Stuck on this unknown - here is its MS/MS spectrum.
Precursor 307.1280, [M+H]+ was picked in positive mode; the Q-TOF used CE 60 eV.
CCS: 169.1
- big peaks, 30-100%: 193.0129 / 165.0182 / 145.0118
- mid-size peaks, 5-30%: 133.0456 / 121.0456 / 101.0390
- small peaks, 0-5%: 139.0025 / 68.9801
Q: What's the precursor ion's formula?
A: C16H20FN2OS+
Q: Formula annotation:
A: C16H19FN2OS
Q: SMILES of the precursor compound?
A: Cc1c(C(=O)N2CCC(N)CC2C)sc2cccc(F)c12
